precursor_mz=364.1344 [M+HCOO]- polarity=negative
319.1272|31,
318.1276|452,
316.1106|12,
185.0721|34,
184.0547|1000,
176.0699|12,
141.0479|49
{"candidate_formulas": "C16H21N3O2S (+2.3 ppm), C10H24Cl2FN5O (+6.3 ppm), C13H23Cl2N5 (+9.9 ppm); 43 CHNOPSFCl formulas within 10 ppm", "formula": "C16H21N3O2S", "fragments": "318.1276 C16H20N3O2S-, 184.0547 C7H10N3OS-, 141.0479 C6H9N2S-", "rdbe": "8", "groups": "alcohol; urea; benzene ring; thiazole", "smiles": "Cc1nc(C)c(CNC(=O)NC(CO)Cc2ccccc2)s1", "instrument": "Bruker timsTOF Pro 2", "collision_energy": "20 eV", "ccs": "191.4"}
